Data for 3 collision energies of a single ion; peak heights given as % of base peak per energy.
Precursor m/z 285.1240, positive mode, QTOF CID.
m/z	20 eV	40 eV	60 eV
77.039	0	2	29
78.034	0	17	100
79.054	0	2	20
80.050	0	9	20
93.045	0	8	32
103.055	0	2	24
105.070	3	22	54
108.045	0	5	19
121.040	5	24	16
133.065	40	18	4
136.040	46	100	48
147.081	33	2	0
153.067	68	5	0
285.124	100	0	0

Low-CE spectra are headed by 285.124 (C16H17N2O3+); high-CE spectra are headed by 78.034 (C5H4N+).
What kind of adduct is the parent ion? [M+H]+. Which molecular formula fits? C16H16N2O3. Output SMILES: COc1ncccc1C(=O)NC1CCOc2ccccc21.
